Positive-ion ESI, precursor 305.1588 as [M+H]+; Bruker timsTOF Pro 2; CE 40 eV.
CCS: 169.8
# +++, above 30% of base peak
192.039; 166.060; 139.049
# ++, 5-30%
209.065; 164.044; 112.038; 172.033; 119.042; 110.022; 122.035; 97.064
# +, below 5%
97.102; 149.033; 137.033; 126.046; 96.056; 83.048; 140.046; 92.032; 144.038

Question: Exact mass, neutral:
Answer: 304.1511
Question: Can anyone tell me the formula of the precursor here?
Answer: C13H20F3N4O+
Question: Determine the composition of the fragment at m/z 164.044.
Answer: C5H5F3N3+
Question: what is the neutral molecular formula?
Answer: C13H19F3N4O
Question: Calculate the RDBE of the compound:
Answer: 5
Question: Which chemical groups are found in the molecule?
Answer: urea; pyrazole; trifluoromethyl
Question: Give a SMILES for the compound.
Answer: CC1(CNC(=O)Nc2cnn(CC(F)(F)F)c2)CCCC1
